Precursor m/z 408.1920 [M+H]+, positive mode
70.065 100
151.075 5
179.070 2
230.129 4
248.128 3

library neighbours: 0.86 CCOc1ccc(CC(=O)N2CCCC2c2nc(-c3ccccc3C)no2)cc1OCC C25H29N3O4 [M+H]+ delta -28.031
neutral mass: 407.1845
candidate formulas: C16H30F4NO4P (-0.3 ppm), C23H25N3O4 (+0.5 ppm), C17H31Cl2N5O2 (-1.9 ppm); 52 CHNOPSFCl formulas within 5 ppm
formula: C23H25N3O4
fragments: 248.128 C14H18NO3+, 230.129 C13H16N3O+, 151.075 C9H11O2+, 70.065 C4H8N+
rdbe: 13
smiles: COc1cc(CC(=O)N2CCCC2c2nc(-c3ccc(C)cc3)no2)cc(OC)c1
name: 2-(3,5-DIMETHOXYPHENYL)-1-{2-[3-(4-METHYLPHENYL)-1,2,4-OXADIAZOL-5-YL]PYRROLIDIN-1-YL}ETHAN-1-ONE
instrument: Orbitrap ID-X
collision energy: NCE 30%
